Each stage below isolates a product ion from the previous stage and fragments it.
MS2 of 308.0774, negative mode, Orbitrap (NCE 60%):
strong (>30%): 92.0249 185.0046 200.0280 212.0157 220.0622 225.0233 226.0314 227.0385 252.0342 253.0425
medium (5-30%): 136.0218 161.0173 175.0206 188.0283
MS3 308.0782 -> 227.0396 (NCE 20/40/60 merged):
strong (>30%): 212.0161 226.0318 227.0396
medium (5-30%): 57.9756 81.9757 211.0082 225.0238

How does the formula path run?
C13H12F2N5S- -(C2H5F2N)-> C11H7N4S-
- Fragmented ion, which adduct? [M-H]-
- Which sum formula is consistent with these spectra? C13H13F2N5S
- Please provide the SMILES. c1nc(Nc2cnn(C)c2C(F)F)c2cc(CC)sc2n1
